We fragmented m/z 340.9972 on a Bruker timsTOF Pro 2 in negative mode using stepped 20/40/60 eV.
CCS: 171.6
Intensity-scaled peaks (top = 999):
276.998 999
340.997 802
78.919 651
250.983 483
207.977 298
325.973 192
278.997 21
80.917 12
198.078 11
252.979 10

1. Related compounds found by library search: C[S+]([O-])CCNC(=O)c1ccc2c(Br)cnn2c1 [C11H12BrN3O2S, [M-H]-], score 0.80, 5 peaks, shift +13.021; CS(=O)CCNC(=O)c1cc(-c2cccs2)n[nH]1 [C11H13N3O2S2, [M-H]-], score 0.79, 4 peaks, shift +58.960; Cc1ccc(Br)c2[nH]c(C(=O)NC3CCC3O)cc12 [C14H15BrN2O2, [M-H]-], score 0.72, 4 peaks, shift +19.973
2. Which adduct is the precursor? [M-H]-
3. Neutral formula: C13H15BrN2O2S
4. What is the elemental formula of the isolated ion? C13H14BrN2O2S-
5. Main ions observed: 325.973 C12H11BrN2O2S-, 276.998 C12H10BrN2O-, 250.983 C10H8BrN2O-, 207.977 C9H7BrN-, 78.919 Br-
6. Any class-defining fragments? 78.919 = bromide
7. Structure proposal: Cc1ccc(Br)c2[nH]c(C(=O)NCCS(C)=O)cc12
